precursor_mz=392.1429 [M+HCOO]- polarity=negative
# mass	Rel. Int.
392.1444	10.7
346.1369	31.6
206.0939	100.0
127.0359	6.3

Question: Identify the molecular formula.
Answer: C18H19F2N3O2
Question: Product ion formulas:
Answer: 346.1369 C18H18F2N3O2-; 206.0939 C10H12N3O2-; 127.0359 C7H5F2-
Question: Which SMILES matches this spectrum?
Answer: O=C(NCCc1cc(F)ccc1F)NC1CCOC1c1cccnc1
Question: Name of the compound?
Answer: rac-1-[2-(2,5-difluorophenyl)ethyl]-3-[(2R,3S)-2-(pyridin-3-yl)oxolan-3-yl]urea
Question: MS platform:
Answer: Bruker timsTOF Pro 2
Question: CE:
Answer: stepped 20/40/60 eV
Question: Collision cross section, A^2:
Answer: 189.3
